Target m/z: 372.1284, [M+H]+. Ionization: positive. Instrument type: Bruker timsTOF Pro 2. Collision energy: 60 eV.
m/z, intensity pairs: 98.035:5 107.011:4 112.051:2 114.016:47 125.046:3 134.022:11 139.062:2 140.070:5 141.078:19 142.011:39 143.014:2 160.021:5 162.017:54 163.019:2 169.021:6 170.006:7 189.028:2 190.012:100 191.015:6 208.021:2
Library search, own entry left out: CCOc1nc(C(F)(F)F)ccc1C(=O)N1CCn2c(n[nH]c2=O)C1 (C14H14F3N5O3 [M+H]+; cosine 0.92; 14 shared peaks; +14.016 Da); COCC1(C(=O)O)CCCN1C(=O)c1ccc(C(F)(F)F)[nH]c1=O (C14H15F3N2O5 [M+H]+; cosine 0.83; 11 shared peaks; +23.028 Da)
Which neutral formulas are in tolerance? C15H16F3N5O3 (+1.6 ppm), C21H17N5S (+1.8 ppm), C10H23ClN7O4P (-7.1 ppm), C13H24ClFN3O4P (+9.2 ppm); 99 CHNOPSFCl formulas within 10 ppm
Write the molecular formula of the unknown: C15H16F3N5O3
Report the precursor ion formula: C15H17F3N5O3+
Which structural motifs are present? amide; pyridine; trifluoromethyl
What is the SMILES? CC(C)Oc1nc(C(F)(F)F)ccc1C(=O)N1CCn2c(n[nH]c2=O)C1
